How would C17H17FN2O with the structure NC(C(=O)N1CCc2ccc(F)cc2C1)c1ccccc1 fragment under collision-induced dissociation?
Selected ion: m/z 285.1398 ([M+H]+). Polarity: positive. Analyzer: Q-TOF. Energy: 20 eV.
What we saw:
106.0662 196
150.0720 663 C9H9FN+
152.0880 57 C9H11FN+
240.1187 999 C16H15FN+
268.1142 78 C17H15FNO+
285.1407 46 C17H18FN2O+
